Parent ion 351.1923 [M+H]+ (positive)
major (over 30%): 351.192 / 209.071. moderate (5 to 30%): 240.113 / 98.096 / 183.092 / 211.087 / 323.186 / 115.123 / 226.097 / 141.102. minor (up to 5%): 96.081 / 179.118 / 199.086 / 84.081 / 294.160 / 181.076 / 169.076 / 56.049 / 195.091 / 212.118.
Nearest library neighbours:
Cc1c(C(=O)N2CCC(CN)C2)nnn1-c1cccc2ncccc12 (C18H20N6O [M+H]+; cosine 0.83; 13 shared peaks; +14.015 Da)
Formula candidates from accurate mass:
C19H22N6O (-1.4 ppm), C17H31ClO5 (-2.8 ppm), C16H23FN6O2 (-4.7 ppm); 20 CHNOPSFCl formulas within 5 ppm
Assigned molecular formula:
C19H22N6O
Key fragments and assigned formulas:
141.102 C7H13N2O+; 115.123 C6H15N2+; 98.096 C6H12N+; 96.081 C6H10N+
Propose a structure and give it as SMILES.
Cc1c(C(=O)N2CCC(C)(CN)C2)nnn1-c1ccc2ncccc2c1
MS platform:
Orbitrap ID-X
Which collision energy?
NCE 20
